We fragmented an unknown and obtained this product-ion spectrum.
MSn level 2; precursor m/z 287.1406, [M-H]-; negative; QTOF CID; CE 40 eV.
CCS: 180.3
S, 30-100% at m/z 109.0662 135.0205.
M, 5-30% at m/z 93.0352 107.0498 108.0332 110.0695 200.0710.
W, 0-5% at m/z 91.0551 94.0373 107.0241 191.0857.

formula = C16H20N2O3
smiles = CCCn1cc(NC(=O)CCc2ccc(C)o2)ccc1=O
